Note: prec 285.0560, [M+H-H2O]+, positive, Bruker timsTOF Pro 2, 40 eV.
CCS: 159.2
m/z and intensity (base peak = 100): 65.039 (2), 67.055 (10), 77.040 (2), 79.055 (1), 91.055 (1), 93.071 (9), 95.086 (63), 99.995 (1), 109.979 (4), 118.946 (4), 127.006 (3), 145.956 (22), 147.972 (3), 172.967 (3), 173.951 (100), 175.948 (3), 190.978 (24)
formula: C13H16Cl2N2O2
smiles: O=C(NCC1(O)CCCCC1)c1c(Cl)cncc1Cl
name: 3,5-dichloro-N-[(1-hydroxycyclohexyl)methyl]pyridine-4-carboxamide
